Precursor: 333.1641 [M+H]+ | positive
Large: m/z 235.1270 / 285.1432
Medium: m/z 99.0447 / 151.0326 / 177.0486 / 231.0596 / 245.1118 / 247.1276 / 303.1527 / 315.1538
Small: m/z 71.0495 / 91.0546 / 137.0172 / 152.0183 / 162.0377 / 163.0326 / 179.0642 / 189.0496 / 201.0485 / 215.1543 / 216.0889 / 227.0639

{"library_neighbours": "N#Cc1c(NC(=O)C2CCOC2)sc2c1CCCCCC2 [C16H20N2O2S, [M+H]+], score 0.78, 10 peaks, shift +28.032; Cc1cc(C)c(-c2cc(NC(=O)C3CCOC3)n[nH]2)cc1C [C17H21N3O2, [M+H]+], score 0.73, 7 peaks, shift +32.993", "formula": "C18H24N2O2S", "fragments": "315.1538 C18H23N2OS+; 285.1432 C17H21N2S+; 247.1276 C14H19N2S+; 245.1118 C14H17N2S+; 235.1270 C13H19N2S+; 177.0486 C9H9N2S+; 151.0326 C7H7N2S+; 99.0447 C5H7O2+", "neutral_losses": "H2O (water) to 315.1538", "groups": "amide; nitrile; thiophene", "smiles": "CC(C)(C)C1CCc2c(sc(NC(=O)C3CCOC3)c2C#N)C1", "name": "N-(6-tert-butyl-3-cyano-4,5,6,7-tetrahydro-1-benzothiophen-2-yl)oxolane-3-carboxamide", "instrument": "Bruker timsTOF Pro 2", "collision_energy": "40 eV", "ccs": "192.1"}
